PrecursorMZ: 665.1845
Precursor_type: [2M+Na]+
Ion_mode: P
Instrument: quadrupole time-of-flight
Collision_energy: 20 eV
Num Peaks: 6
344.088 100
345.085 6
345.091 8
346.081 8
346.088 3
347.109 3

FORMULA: C15H19N3OS2
